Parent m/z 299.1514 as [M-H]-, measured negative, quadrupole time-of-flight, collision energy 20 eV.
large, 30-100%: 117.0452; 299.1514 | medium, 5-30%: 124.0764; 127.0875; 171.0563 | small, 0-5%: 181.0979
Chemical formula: C16H20N4O2. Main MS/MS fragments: 181.0979 C9H13N2O2-, 171.0563 C10H7N2O-, 127.0875 C6H11N2O-, 124.0764 C7H10NO-, 117.0452 C7H5N2-. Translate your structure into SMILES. CNC(=O)C1CCCN1CCC(=O)Nc1ccccc1C#N.
